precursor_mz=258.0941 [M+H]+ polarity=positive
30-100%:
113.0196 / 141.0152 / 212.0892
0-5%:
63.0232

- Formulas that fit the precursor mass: C12H13F2NO3 (+1.8 ppm), C7H17ClFN5S (-3.5 ppm), C10H10F3N5 (-7.8 ppm); 18 CHNOPSFCl formulas within 10 ppm
- Formula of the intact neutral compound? C12H13F2NO3
- What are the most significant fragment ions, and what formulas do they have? 212.0892 C11H12F2NO+, 141.0152 C7H3F2O+, 113.0196 C6H3F2+
- Annotated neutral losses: CH2O2 (formic acid (or H2O + CO)) to 212.0892
- What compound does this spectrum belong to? 2-[(2,6-difluorophenyl)formamido]-3-methylbutanoic acid
- SMILES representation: CC(C)C(NC(=O)c1c(F)cccc1F)C(=O)O
- Instrument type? Bruker timsTOF Pro 2
- Which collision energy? 20/40/60 eV combined
- Collision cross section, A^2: 148.9
